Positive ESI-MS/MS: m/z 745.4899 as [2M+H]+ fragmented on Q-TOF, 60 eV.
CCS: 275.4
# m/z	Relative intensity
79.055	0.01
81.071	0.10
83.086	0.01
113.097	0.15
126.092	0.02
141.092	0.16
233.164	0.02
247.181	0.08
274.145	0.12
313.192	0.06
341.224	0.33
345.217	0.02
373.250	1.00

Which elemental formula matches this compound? C22H32N2O3. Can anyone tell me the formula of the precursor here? C44H65N4O6+. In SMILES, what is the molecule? COCCC1(C(=O)Nc2ccc(C(=O)N3CCC(C)CC3)cc2C)CCC1. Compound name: 1-(2-methoxyethyl)-N-[2-methyl-4-(4-methylpiperidine-1-carbonyl)phenyl]cyclobutane-1-carboxamide.
